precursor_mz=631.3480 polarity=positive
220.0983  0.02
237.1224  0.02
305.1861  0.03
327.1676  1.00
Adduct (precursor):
[2M+Na]+
What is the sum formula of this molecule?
C17H24N2O3
Fragment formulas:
327.1676 C17H24N2NaO3+
Annotation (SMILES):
CCC(OC1CCCC1)C(=O)Nc1cc(C(N)=O)ccc1C
Which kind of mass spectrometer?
Bruker timsTOF Pro 2
Which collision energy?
stepped 20/40/60 eV
Collision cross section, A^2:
254.5
